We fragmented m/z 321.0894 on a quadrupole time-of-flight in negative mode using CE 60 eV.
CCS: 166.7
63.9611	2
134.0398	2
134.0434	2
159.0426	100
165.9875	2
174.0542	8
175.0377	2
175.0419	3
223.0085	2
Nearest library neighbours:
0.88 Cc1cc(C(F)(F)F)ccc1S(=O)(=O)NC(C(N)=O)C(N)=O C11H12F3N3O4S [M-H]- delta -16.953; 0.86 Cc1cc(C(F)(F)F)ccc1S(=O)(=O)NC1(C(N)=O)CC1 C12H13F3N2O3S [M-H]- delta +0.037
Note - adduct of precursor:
[M-H]-
neutral_monoisotopic_mass:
322.0963
Candidate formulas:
C13H17F3N2O2S (+1.2 ppm), C8H21ClFN4O4P (-1.9 ppm), C18H14F4O (-4.4 ppm), C9H20ClFN2O7 (+7.4 ppm); 70 CHNOPSFCl formulas within 10 ppm
What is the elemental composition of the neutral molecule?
C13H17F3N2O2S
Compound:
N-(2-amino-1-cyclopropylethyl)-4-methyl-3-(trifluoromethyl)benzene-1-sulfonamide
In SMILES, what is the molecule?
Cc1ccc(S(=O)(=O)NC(CN)C2CC2)cc1C(F)(F)F
